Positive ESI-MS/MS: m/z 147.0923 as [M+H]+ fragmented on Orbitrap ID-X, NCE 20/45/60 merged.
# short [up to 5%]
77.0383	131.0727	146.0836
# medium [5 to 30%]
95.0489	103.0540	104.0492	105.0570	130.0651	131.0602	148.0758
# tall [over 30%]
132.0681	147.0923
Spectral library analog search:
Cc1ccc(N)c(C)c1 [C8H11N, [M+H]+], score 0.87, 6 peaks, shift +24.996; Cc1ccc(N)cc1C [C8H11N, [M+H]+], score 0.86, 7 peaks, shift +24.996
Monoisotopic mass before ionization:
146.0844
Formula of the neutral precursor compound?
C9H10N2
Substructures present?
aniline nitrogen; benzene ring; indole
Molecular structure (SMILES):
Cc1cc2cc(N)ccc2[nH]1
Q: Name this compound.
5-Amino-2-methylindole
